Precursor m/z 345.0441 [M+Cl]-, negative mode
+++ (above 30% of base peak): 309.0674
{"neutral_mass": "310.0749", "formula": "C13H10N8S", "fragments": "309.0674 C13H9N8S-", "smiles": "Cn1c(Sc2ncc(C#N)c(N)n2)nnc1-c1ccncc1", "instrument": "Orbitrap ID-X", "collision_energy": "NCE 20"}
